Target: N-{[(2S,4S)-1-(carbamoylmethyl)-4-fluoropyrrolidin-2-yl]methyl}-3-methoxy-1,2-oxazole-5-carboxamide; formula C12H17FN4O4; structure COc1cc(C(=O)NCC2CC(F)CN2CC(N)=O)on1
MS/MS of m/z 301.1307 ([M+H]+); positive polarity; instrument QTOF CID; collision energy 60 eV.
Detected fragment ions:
{"data": [[126.019, 928], [125.035, 23], [114.072, 595, "C6H9FN+"], [112.057, 45, "C6H7FN+"], [102.073, 61, "C5H9FN+"], [98.024, 41], [94.066, 999], [93.058, 146], [92.050, 32], [83.002, 70], [82.066, 92, "C5H8N+"], [80.051, 103], [78.035, 59], [77.040, 60], [70.030, 38, "C3H4NO+"], [67.056, 23, "C5H7+"]]}
